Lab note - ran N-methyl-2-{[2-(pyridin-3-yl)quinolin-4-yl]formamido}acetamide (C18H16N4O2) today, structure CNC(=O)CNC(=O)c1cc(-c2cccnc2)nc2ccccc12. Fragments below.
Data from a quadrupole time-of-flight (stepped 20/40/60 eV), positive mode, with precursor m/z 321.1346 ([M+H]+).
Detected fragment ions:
206.084 999
205.077 983
321.135 914
262.098 895
233.071 256
290.092 125
128.050 50
179.072 45
CCS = 185.4
